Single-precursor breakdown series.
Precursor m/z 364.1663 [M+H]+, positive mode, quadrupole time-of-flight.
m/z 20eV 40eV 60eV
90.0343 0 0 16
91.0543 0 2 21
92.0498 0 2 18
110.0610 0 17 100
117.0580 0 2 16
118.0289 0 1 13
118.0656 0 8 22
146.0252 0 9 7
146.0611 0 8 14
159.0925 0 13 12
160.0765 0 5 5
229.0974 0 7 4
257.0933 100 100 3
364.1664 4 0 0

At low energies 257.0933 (C14H13N2O3+) dominates the spectrum; 110.0610 (C6H8NO+) does so at high energies.
Q: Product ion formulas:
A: 257.0933 C14H13N2O3+, 146.0611 C9H8NO+, 118.0656 C8H8N+, 118.0289 C7H4NO+, 117.0580 C8H7N+, 110.0610 C6H8NO+, 92.0498 C6H6N+, 91.0543 C7H7+
Q: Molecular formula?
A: C21H21N3O3
Q: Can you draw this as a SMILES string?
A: Cc1cccc(NC(=O)c2cccc(NC(=O)Cc3c(C)noc3C)c2)c1
Q: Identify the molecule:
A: 3-[2-(3,5-dimethyl-1,2-oxazol-4-yl)acetamido]-N-(3-methylphenyl)benzamide
